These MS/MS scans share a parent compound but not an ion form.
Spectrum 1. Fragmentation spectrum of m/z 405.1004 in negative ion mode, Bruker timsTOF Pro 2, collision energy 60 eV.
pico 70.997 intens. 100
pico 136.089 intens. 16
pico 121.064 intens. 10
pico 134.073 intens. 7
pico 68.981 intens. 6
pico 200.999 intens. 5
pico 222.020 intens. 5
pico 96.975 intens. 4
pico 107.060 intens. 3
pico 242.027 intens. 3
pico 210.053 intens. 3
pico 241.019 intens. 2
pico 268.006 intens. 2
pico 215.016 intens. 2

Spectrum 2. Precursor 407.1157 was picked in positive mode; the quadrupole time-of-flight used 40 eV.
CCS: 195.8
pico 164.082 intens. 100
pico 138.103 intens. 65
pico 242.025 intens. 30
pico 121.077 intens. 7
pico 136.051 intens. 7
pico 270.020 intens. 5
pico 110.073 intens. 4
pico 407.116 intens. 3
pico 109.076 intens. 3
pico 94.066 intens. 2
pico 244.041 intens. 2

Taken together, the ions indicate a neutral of 406.1077 from 405.1004 as [M-H]-; 406.1084 from 407.1157 as [M+H]+.
Which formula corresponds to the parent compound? C19H17F3N4OS. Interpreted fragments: from the [M+H]+ precursor, 242.025 C11H7F3NS+, 164.082 C8H10N3O+, 138.103 C7H12N3+, 136.051 C6H6N3O+, 121.077 C7H9N2+. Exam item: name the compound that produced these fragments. N-{2-methyl-2H,4H,5H,6H-cyclopenta[c]pyrazol-3-yl}-2-{2-[4-(trifluoromethyl)phenyl]-1,3-thiazol-4-yl}acetamide. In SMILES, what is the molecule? Cn1nc2c(c1NC(=O)Cc1csc(-c3ccc(C(F)(F)F)cc3)n1)CCC2.
